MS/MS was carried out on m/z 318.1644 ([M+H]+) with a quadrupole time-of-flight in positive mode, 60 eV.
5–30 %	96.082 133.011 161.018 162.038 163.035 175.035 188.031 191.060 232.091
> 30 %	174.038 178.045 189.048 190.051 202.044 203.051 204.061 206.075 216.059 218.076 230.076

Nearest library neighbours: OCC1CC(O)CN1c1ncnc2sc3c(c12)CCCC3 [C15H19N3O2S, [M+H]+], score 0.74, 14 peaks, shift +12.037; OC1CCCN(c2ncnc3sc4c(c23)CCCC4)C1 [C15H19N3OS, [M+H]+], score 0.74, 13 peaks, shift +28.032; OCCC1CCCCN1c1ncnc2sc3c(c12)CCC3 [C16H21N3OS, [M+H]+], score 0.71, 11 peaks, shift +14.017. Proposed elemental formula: C17H23N3OS. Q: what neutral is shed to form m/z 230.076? C5H12O. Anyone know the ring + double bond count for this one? 8. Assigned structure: CC(C)(O)C1CCCN1c1ncnc2sc3c(c12)CCCC3.
